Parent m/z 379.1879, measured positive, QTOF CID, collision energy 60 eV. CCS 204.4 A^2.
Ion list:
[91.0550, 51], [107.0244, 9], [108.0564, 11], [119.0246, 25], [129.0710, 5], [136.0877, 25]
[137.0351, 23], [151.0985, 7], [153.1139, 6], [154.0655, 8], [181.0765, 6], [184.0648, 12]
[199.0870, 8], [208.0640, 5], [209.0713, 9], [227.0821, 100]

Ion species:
[M+H]+
Determine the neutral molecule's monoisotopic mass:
378.1804
Precursor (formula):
C20H23N6O2+
What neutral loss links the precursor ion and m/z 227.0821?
C7H12N4
Formula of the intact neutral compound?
C20H22N6O2
Give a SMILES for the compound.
Cc1ccc(Oc2ccc(NC(=O)N3CCC(c4nnc[nH]4)CC3)cn2)cc1
